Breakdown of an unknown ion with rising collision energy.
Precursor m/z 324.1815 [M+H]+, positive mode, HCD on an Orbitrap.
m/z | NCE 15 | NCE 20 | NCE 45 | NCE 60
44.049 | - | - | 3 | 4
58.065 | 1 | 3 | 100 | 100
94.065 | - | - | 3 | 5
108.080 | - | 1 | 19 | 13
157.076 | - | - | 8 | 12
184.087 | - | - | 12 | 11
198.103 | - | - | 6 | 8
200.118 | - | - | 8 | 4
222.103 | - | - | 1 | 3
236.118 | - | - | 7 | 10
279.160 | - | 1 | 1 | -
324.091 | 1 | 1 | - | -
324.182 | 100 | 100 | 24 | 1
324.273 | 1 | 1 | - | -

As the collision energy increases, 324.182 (C18H22N5O+) gives way to 58.065 (C3H8N+) as the dominant ion.
{"formula": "C18H21N5O", "smiles": "NC(=O)CN1CC2CN(c3ccc(-c4ccccc4)nn3)CC2C1"}
